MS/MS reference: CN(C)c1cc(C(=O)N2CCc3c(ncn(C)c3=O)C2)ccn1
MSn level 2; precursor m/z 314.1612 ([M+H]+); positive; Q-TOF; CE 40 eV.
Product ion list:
121.0768 100 C7H9N2+
178.0983 78 C9H12N3O+
94.0661 74
314.1617 62 C16H20N5O2+
149.0716 59 C8H9N2O+
123.0922 34 C7H11N2+
151.0874 34 C8H11N2O+
108.0689 15 C6H8N2+
80.0509 11 C5H6N+
107.0615 7 C6H7N2+
164.0825 6 C8H10N3O+
79.0431 5 C5H5N+
312.1470 5
137.0713 5 C7H9N2O+
108.0454 3 C6H6NO+
176.0827 3 C9H10N3O+
166.0980 3 C8H12N3O+
228.1131 3
136.0636 2
298.1312 2 C15H16N5O2+
